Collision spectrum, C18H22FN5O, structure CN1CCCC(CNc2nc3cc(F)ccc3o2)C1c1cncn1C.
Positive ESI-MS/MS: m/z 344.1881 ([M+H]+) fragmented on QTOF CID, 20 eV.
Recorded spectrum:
strong (>30%): 344.185 313.148 192.151 110.098 83.062
medium (5-30%): 216.097
weak (<5%): 311.145
